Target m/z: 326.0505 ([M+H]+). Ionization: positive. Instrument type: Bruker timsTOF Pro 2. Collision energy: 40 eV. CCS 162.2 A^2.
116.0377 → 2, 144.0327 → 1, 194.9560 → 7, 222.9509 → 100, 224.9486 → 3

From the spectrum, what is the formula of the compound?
C13H16BrN3O2
Fragment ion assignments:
222.9509 C8H4BrN2O+, 194.9560 C7H4BrN2+
Determine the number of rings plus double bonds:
7
Elucidated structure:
c1(C(=O)NCC(O)C(C)C)cnn2cccc(Br)c12
